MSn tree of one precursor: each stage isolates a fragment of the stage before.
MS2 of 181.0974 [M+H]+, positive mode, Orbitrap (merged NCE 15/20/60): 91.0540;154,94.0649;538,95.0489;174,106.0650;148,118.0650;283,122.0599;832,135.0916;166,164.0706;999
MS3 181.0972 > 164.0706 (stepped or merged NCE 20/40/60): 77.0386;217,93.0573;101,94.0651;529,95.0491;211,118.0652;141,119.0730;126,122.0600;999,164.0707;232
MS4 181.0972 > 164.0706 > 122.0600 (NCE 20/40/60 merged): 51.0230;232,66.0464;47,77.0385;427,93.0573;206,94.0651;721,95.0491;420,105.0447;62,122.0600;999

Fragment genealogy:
C9H13N2O2+ -(H3N)-> C9H10NO2+ -(C2H2O)-> C7H8NO+
Q: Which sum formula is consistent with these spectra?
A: C9H12N2O2
Q: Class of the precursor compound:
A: Organic acids and derivatives > Carboxylic acids and derivatives > Amino acids, peptides, and analogues
Q: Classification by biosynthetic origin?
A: Amino acids and Peptides / Small peptides
Q: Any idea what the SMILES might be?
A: Nc1ccc(CC(N)C(=O)O)cc1
Q: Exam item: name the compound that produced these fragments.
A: 4-Amino-L-Phenylalanine
Q: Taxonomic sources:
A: Vigna vexillata, Streptomyces venezuelae, Vigna longissima and others
